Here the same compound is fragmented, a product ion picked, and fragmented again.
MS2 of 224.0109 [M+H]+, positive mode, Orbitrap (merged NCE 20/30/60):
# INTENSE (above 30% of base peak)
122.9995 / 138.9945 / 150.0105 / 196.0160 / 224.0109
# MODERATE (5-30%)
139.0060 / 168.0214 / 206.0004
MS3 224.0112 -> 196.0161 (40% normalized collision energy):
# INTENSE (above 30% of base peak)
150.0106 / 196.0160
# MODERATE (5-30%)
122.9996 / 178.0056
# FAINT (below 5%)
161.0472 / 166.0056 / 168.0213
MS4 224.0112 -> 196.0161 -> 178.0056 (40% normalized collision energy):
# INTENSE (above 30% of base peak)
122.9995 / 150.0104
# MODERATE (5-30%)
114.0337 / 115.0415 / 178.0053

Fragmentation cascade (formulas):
C10H7ClNO3+ -(CO)-> C9H7ClNO2+ -(H2O)-> C9H5ClNO+
Elemental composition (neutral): C10H6ClNO3
Proposed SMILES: O=C(O)c1ncoc1-c1ccccc1Cl
